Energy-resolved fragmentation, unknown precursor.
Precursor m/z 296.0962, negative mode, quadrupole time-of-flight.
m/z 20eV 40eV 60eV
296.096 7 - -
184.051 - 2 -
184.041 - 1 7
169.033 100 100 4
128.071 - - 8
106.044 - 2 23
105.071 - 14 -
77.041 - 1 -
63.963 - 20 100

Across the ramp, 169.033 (C8H9O2S-) is the base peak at the low end and 63.963 (O2S-) at the high end.
ADDUCT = [M-H]-
FRAGMENTS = 169.033 C8H9O2S-, 105.071 C8H9-, 63.963 O2S-
FORMULA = C14H19NO4S
SMILES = C(C)c1ccccc1S(=O)(=O)N1CCCC1(C)C(=O)O
